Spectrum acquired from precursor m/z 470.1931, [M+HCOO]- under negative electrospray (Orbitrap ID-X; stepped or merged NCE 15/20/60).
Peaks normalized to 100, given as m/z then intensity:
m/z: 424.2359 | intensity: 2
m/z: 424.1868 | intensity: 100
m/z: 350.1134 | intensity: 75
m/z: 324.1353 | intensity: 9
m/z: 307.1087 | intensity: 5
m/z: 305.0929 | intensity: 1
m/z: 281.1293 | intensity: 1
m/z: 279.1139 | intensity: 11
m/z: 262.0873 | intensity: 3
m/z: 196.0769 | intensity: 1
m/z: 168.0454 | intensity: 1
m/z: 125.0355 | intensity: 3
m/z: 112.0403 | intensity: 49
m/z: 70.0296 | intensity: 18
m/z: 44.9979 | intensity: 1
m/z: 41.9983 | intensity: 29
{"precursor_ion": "C24H28N3O7-", "formula": "C23H27N3O5", "rdbe": "12", "groups": "lactam, imide, carbamate, benzene ring, alkyne", "smiles": "CC(C)(C)OC(=O)NCCCC#Cc1cccc2c1CN(C1CCC(=O)NC1=O)C2=O"}
